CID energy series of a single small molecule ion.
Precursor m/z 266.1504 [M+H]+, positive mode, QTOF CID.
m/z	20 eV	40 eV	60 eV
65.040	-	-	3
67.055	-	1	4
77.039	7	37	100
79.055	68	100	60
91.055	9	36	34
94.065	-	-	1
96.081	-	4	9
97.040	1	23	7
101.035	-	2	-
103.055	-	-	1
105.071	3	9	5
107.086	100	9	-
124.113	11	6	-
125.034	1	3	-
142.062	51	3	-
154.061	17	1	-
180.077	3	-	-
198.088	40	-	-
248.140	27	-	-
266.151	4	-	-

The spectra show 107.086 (C8H11+) as the strongest signal at low energy, with 77.039 (C6H5+) taking its place at high energy.
Fragments: 248.140 C13H18N3O2+, 198.088 C8H12N3O3+, 154.061 C6H8N3O2+, 142.062 C5H8N3O2+, 124.113 C8H14N+, 107.086 C8H11+, 97.040 C4H5N2O+, 91.055 C7H7+
Formula: C13H19N3O3
Smiles: Cc1nonc1CC(=O)N1CCC(O)CC12CCC2
